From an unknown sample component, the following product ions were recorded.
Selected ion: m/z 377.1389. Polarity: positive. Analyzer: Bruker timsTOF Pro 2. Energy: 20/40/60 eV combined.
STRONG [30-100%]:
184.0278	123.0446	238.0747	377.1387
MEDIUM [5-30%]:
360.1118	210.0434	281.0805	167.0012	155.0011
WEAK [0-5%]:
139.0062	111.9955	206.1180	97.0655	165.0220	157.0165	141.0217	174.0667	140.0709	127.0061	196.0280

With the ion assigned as [M+H]+, the free molecule has mass 377.1389 - 1.0073 = 376.1316.
Of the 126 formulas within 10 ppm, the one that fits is C18H21ClN4O3 (+3.7 ppm, RDBE 10).
Fragment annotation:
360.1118 C18H19ClN3O3+, loss of ammonia (H3N)
281.0805 C12H14ClN4O2+, loss of C6H8O
238.0747 C11H13ClN3O+, loss of C7H9NO2
210.0434 C9H9ClN3O+, loss of C9H13NO2
184.0278 C7H7ClN3O+, loss of C11H15NO2
167.0012 C7H4ClN2O+, loss of C11H18N2O2
155.0011 C6H4ClN2O+, loss of C12H18N2O2
139.0062 C6H4ClN2+, loss of C12H18N2O3
123.0446 C7H7O2+, loss of C11H15ClN4O
Product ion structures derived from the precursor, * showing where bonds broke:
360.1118 *C(=O)c1cnc(N2CCC(NC(=O)c3oc(C)cc3C)CC2)c(Cl)c1
281.0805 *C(=O)NC1CCN(c2ncc(C(N)=O)cc2Cl)CC1
238.0747 *C1CCN(c2ncc(C(N)=O)cc2Cl)CC1
155.0011 *c1ncc(C(N)=O)cc1Cl
Solution: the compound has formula C18H21ClN4O3 and SMILES Cc1cc(C)c(C(=O)NC2CCN(c3ncc(C(N)=O)cc3Cl)CC2)o1.
